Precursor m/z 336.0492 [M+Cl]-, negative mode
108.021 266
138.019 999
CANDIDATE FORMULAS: C12H15NO8 (+0.1 ppm), C11H10F3N5O2 (+3.8 ppm), C11H19ClF2NO2P (-4.0 ppm); 20 CHNOPSFCl formulas within 5 ppm
FORMULA: C12H15NO8
FRAGMENTS: 138.019 C6H4NO3-
RDBE: 6
CLASS: Carbohydrates and carbohydrate conjugates
SMILES: O=[N+]([O-])c1ccc(OC2OC(CO)C(O)C(O)C2O)cc1
NAME: p-Nitrophenyl-alpha-galactopyranoside
INSTRUMENT: Orbitrap ID-X
COLLISION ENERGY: NCE 60%
